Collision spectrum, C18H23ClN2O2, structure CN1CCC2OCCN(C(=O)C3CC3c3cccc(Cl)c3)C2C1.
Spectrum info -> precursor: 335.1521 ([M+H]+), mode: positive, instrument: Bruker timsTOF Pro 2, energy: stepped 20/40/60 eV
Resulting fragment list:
BEGIN PEAKS
96.0819/7
114.0925/3
115.0553/12
116.0628/10
144.0580/45
151.0320/4
157.1345/10
161.0163/3
179.0269/7
222.0692/5
335.1539/100
END PEAKS
